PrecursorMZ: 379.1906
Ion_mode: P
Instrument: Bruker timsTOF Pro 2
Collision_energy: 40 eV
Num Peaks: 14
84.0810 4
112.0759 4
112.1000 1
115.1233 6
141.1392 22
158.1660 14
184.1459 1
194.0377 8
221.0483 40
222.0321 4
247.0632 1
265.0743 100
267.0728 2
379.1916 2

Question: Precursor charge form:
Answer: [M+H]+
Question: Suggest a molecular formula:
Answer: C19H27ClN4O2
Question: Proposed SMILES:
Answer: CCN1CCN(CCNC(=O)C2CCN(c3cccc(Cl)c3)C2=O)CC1
Question: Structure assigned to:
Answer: 1-(3-chlorophenyl)-N-[2-(4-ethylpiperazin-1-yl)ethyl]-2-oxopyrrolidine-3-carboxamide
